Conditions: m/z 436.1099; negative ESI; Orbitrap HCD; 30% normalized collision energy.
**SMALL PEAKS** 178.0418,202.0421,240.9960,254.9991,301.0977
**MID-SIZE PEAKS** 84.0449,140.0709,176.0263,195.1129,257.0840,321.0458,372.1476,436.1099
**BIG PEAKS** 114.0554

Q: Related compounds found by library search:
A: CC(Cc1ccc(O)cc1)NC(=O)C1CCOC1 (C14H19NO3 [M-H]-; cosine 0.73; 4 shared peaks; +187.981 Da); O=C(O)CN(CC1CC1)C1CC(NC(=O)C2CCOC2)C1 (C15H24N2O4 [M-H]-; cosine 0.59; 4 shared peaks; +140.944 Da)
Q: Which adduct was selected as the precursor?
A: [M-H]-
Q: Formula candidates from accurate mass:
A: C22H20F4NO2P (+0.9 ppm), C20H24ClN3O4S (-1.0 ppm), C15H27ClF3N3O2S2 (-3.1 ppm), C24H15F4N3O (+4.7 ppm); 120 CHNOPSFCl formulas within 5 ppm
Q: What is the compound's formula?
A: C20H24ClN3O4S
Q: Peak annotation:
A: 321.0458 C15H14ClN2O2S-; 257.0840 C15H14ClN2-; 114.0554 C5H8NO2-
Q: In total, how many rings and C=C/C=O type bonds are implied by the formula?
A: 10
Q: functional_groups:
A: amide; sulfonamide; benzene ring; piperidine; aryl chloride
Q: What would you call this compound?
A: N-{1-[5-(3-CHLOROPHENYL)-4-METHYL-1,1-DIOXIDO-3-ISOTHIAZOLYL]-4-PIPERIDINYL}TETRAHYDRO-2-FURANCARBOXAMIDE
Q: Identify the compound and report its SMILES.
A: CC1=C(c2cccc(Cl)c2)S(=O)(=O)N=C1N1CCC(NC(=O)C2CCCO2)CC1
